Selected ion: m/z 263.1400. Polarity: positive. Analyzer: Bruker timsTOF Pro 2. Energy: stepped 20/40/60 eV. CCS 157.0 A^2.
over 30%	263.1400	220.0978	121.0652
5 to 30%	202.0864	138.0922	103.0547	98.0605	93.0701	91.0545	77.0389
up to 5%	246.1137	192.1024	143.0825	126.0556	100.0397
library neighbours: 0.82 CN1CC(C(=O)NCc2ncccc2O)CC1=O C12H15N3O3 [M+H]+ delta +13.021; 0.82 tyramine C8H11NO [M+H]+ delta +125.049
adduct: [M+H]+
candidate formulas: C7H18N8OS (+1.1 ppm), C12H23O4P (-2.6 ppm), C14H18N2O3 (+3.7 ppm), C8H19N6O2P (+7.7 ppm); 13 CHNOPSFCl formulas within 10 ppm
formula: C14H18N2O3
precursor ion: C14H19N2O3+
fragments: 220.0978 C12H14NO3+; 202.0864 C12H12NO2+; 121.0652 C8H9O+; 103.0547 C8H7+; 98.0605 C5H8NO+; 93.0701 C7H9+; 91.0545 C7H7+; 77.0389 C6H5+
smiles: C(CNC(=O)C1CC(=O)N(C)C1)c1ccccc1O
